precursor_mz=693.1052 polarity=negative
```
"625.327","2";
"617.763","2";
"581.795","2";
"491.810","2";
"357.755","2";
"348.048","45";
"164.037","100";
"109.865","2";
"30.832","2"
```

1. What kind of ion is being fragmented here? [2M-H]-
2. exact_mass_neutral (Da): 347.0561
3. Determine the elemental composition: C17H14ClNO5
4. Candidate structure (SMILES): O=C(O)CC(NC(=O)c1ccc2c(c1)OCO2)c1cccc(Cl)c1
5. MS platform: Bruker timsTOF Pro 2
6. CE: 60 eV
7. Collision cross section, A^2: 253.2
